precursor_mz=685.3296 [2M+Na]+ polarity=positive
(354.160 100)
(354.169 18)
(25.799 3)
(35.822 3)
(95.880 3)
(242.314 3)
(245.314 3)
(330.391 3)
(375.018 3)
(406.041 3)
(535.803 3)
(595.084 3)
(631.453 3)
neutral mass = 331.1696
formula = C18H22FN3O2
rdbe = 9
instrument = Bruker timsTOF Pro 2
collision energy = 40 eV
ccs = 272.7
